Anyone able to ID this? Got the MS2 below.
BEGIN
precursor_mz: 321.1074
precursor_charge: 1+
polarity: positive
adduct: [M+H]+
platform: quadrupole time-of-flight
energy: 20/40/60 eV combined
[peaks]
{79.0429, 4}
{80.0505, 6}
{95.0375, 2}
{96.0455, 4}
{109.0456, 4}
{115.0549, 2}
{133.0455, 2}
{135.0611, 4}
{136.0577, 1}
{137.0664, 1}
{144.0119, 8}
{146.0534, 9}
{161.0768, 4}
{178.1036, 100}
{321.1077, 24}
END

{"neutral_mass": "320.0995", "formula": "C16H17FN2O2S", "groups": "sulfonamide, benzene ring, pyridine, pyrrolidine, aryl fluoride", "smiles": "CC1CC(c2ccc(F)cc2)CN1S(=O)(=O)c1cccnc1"}
